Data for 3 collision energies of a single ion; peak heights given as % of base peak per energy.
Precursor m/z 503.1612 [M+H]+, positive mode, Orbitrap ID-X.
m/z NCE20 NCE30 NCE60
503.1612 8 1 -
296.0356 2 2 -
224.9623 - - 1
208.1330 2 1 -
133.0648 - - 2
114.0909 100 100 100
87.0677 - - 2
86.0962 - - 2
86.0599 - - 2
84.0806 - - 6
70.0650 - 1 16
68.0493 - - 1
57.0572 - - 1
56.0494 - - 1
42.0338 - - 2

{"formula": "C25H28Cl2N4O3", "smiles": "CCCC(NC(=O)C(C#N)=Cc1nc(Cl)ccc1Cl)c1ccc(OCCN2CCOCC2)cc1"}
